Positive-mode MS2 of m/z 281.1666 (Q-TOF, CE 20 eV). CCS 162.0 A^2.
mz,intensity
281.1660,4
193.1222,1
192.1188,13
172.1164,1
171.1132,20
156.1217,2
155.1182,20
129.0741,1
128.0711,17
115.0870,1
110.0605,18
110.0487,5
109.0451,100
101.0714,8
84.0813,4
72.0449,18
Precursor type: [M+H]+. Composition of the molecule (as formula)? C15H21FN2O2. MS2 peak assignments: 171.1132 C8H15N2O2+, 155.1182 C8H15N2O+, 110.0605 C6H8NO+, 109.0451 C7H6F+, 72.0449 C3H6NO+. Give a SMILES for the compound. CN(C)C(=O)N1CCC(OCc2ccc(F)cc2)CC1. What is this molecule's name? 4-[(4-fluorophenyl)methoxy]-N,N-dimethylpiperidine-1-carboxamide.
